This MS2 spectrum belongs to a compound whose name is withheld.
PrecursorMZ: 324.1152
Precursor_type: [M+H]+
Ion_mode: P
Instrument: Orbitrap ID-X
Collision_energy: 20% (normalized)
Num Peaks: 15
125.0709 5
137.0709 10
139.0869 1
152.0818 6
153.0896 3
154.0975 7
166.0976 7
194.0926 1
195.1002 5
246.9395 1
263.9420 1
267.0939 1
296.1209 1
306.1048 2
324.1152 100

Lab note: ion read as [M+H]+, so M = 324.1152 - 1.0073 = 323.1079 Da.
With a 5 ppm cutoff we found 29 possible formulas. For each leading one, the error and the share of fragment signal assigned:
C15H15F2N3O3 -0.7 ppm, 96%
C10H16ClF2N7O +2.0 ppm, 96%
C9H16F2N7O2P +2.5 ppm, 96%
C10H13N9O4 -3.5 ppm, 96%
C12H16F3N3O4 -4.2 ppm, 96%
The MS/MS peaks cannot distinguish C15H15F2N3O3 from C10H13N9O4. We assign C15H15F2N3O3 (-0.7 ppm error, RDBE 9).
Fragment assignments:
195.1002 C9H13N3O2+, loss of C6H3F2O
166.0976 C8H12N3O+, loss of C7H4F2O2
154.0975 C7H12N3O+, loss of C8H4F2O2
152.0818 C7H10N3O+, loss of C8H6F2O2
137.0709 C7H9N2O+, loss of C8H7F2NO2
125.0709 C6H9N2O+, loss of C9H7F2NO2
Structural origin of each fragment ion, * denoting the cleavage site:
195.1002 *CC(=O)N1CCc2c(n(C)[nH]c2=O)C1
154.0975 *N1CCc2c(n(C)[nH]c2=O)C1
152.0818 *N1CCc2c(n(C)[nH]c2=O)C1
137.0709 *CCc1c(C*)n(C)[nH]c1=O
Candidate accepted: Cn1[nH]c(=O)c2c1CN(C(=O)COc1cc(F)cc(F)c1)CC2, C15H15F2N3O3.
